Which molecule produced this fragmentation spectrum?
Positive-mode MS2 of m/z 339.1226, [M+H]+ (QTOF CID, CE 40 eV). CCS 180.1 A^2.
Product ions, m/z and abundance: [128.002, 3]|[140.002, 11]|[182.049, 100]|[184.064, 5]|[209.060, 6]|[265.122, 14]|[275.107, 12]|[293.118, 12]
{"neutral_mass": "338.1146", "precursor_ion": "C15H20ClN4O3+", "neutral_losses": "CH2O2 (formic acid (or H2O + CO)) to 293.118", "formula": "C15H19ClN4O3", "groups": "carboxylic acid; amide; pyrrolidine; pyrimidine; aryl chloride", "smiles": "O=C(NC1(C(=O)O)CCCC1)c1nc(N2CCCC2)ncc1Cl", "name": "1-[5-chloro-2-(pyrrolidin-1-yl)pyrimidine-4-amido]cyclopentane-1-carboxylic acid"}
